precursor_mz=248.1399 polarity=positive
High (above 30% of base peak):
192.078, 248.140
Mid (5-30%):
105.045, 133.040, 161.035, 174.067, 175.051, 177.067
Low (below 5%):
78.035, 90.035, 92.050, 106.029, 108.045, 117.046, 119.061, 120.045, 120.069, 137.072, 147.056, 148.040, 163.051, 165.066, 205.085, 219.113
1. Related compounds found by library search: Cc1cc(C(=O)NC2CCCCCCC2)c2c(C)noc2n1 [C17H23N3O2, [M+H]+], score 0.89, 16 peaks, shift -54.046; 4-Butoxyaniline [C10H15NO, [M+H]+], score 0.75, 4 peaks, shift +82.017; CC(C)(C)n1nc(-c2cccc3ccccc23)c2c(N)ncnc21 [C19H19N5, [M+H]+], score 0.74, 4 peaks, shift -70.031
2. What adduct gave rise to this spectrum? [M+H]+
3. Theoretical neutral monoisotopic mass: 247.1321
4. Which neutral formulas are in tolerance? C13H17N3O2 (+2.2 ppm), C10H18FN3O3 (-2.4 ppm), C11H22NO3P (-4.5 ppm), C12H22ClNO2 (-5.2 ppm), C8H18ClN7 (+5.7 ppm); 6 CHNOPSFCl formulas within 10 ppm
5. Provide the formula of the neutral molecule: C13H17N3O2
6. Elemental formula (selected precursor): C13H18N3O2+
7. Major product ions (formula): 192.078 C9H10N3O2+; 161.035 C8H5N2O2+; 133.040 C7H5N2O+
8. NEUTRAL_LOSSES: C4H8 (butene) to 192.078
9. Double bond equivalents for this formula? 7
10. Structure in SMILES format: Cc1cc(C(=O)NCC(C)C)c2c(C)noc2n1
11. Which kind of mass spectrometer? Bruker timsTOF Pro 2
12. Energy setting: stepped 20/40/60 eV
13. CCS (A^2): 160.8
